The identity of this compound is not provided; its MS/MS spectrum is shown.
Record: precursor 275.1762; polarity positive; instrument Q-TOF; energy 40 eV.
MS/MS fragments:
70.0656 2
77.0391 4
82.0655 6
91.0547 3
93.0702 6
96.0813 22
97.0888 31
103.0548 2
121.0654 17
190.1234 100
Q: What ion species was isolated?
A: [M+H]+
Q: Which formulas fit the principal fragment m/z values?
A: 190.1234 C12H16NO+, 97.0888 C6H11N+, 96.0813 C6H10N+
Q: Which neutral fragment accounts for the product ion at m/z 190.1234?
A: C4H7NO
Q: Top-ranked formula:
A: C16H22N2O2
Q: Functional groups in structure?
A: amide; tertiary amine; benzene ring; pyrrolidine
Q: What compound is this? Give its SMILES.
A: O=C(NC1CC1)C1CCCN1CCOc1ccccc1
